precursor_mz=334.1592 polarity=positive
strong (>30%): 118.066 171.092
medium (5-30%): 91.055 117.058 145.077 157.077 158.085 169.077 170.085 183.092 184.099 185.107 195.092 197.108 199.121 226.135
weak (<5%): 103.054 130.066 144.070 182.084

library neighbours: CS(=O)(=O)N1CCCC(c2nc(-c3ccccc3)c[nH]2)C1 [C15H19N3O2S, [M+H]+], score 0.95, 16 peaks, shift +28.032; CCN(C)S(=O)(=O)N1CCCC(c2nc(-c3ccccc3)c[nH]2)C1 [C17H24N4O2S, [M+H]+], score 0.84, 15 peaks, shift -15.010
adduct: [M+H]+
neutral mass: 333.1511
formula: C17H23N3O2S
groups: sulfonamide; benzene ring; piperidine; imidazole
smiles: CCCS(=O)(=O)N1CCCC(c2nc(-c3ccccc3)c[nH]2)C1
instrument: Bruker timsTOF Pro 2
collision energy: 60 eV
ccs: 179.0
